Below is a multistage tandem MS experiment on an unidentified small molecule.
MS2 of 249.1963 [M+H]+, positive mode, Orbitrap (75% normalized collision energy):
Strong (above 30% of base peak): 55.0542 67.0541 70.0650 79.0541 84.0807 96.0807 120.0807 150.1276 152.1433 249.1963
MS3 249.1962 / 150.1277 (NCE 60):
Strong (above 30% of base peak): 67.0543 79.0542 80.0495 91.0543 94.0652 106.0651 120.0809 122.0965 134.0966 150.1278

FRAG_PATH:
C15H25N2O+, minus C5H9NO gives C10H16N+
Formula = C15H24N2O
Np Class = Alkaloids / Lysine alkaloids / Quinolizidine alkaloids
Name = Sophoridine
Smiles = O=C1CCCC2C3CCCN4CCCC(CN12)C34
Main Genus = Sophora
